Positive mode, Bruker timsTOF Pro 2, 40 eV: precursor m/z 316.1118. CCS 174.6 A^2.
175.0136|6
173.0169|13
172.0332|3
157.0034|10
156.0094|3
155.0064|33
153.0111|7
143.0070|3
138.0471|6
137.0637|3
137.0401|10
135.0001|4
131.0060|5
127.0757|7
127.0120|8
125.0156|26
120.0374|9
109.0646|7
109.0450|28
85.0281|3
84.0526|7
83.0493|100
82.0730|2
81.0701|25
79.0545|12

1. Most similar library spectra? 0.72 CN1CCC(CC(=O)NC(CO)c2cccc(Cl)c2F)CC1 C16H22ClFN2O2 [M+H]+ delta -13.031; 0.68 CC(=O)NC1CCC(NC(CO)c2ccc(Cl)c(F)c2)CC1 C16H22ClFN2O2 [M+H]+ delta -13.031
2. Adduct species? [M+H]+
3. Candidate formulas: C8H19ClFN7OS (+0.3 ppm), C9H17N9S2 (-1.0 ppm), C11H20F3N3S2 (-1.7 ppm), C15H19ClFNO3 (+2.5 ppm), C10H17ClF3N5O (-9.0 ppm); 47 CHNOPSFCl formulas within 10 ppm
4. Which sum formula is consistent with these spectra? C15H19ClFNO3
5. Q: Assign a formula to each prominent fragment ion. 155.0064 C8H5ClF+, 109.0450 C7H6F+, 83.0493 C5H7O+
6. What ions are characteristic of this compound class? 125.0156 = chlorobenzyl; 109.0450 = fluorobenzyl
7. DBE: 6
8. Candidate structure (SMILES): Fc1cc(C(CO)NC(=O)CCC2CCOC2)ccc1Cl
